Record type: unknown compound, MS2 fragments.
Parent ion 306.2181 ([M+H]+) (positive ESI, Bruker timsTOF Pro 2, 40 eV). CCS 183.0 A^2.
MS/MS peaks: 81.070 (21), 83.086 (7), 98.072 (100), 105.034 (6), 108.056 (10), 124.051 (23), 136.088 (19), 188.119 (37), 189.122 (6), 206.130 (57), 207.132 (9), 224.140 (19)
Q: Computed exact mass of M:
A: 305.2103
Q: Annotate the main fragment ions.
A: 224.140 C11H18N3O2+, 206.130 C11H16N3O+, 188.119 C11H14N3+, 136.088 C7H10N3+, 124.051 C5H6N3O+, 108.056 C5H6N3+, 98.072 C4H8N3+, 81.070 C6H9+
Q: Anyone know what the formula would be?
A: C17H27N3O2
Q: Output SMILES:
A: Cc1cc(NC(=O)C2CCC(O)CC2)nn1C1CCCCC1
Q: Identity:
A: N-(1-cyclohexyl-5-methyl-1H-pyrazol-3-yl)-4-hydroxycyclohexane-1-carboxamide
